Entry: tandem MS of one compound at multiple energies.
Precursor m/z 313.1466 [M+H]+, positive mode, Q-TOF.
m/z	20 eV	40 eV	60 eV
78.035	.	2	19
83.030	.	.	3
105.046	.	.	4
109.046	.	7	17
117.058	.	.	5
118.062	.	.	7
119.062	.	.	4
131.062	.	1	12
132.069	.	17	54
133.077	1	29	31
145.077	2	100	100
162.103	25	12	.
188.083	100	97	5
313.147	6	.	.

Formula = C17H17FN4O
Smiles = O=C(NCCc1cn2ccccc2n1)NCc1ccc(F)cc1
